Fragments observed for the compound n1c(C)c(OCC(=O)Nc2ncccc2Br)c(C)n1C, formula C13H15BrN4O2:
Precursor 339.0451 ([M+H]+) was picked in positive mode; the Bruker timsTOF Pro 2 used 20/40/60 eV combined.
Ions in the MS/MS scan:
dominant [>30%]: m/z 98.061, 125.072 [C6H9N2O+], 127.087 [C6H11N2O+], 167.082 [C8H11N2O2+], 171.963 [C5H5BrN2+], 184.972 [C6H6BrN2+], 212.966 [C7H6BrN2O+]
intermediate [5-30%]: m/z 93.046 [C5H5N2+], 139.087 [C7H11N2O+], 339.045 [C13H16BrN4O2+]
CCS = 170.6
